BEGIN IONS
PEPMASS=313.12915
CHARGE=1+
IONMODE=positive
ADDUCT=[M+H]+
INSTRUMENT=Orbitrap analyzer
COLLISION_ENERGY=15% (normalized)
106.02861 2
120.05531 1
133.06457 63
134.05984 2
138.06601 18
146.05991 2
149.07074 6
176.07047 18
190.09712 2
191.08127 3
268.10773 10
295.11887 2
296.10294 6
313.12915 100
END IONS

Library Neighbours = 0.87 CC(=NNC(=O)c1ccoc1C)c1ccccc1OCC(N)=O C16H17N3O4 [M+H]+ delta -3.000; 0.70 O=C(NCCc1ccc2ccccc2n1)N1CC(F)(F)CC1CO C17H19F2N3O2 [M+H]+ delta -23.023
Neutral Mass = 312.1222
Formula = C16H16N4O3
Fragments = 268.10773 C15H14N3O2+, 176.07047 C10H10NO2+, 133.06457 C9H9O+
Smiles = CC(=NNC(=O)c1cccnc1)c1ccccc1OCC(N)=O
